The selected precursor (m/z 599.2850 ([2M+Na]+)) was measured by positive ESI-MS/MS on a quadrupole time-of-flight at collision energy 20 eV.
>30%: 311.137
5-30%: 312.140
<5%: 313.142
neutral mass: 288.1474
formula: C16H20N2O3
